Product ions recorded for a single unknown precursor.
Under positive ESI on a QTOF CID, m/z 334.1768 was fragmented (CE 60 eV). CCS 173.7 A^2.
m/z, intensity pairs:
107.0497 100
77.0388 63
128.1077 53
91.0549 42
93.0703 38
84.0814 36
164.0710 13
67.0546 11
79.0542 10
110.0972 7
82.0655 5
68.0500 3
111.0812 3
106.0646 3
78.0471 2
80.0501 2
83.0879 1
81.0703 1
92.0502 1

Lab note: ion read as [M+H]+, so M = 334.1768 - 1.0073 = 333.1695 Da.
Of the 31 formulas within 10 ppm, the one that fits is C17H23N3O4 (+2.0 ppm, RDBE 8).
Diagnostic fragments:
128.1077 C7H14NO+, loss of C10H10N2O3
107.0497 C7H7O+, loss of C10H17N3O3
93.0703 C7H9+, loss of C10H15N3O4
91.0549 C7H7+, loss of C10H17N3O4; benzyl/tropylium
77.0388 C6H5+, loss of C11H19N3O4; phenyl
Putative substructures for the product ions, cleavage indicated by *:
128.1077 *N1C2CCC1CC(O)C2
93.0703 *Cc1cccc(*)c1
91.0549 *Cc1cccc(*)c1
77.0388 *c1cccc(*)c1
These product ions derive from NC(=O)COc1cccc(CNC(=O)N2C3CCC2CC(O)C3)c1, molecular formula C17H23N3O4.
